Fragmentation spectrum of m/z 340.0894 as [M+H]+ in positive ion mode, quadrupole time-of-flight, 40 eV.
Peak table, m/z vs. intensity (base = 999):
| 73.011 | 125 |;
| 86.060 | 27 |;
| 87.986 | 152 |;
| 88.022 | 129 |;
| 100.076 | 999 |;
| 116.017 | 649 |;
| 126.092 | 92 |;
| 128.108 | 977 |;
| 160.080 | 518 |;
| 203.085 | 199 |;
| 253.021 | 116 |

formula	C15H18ClN3O2S
smiles	Clc1ccccc1-c1nnc(SCCCN2CCOCC2)o1
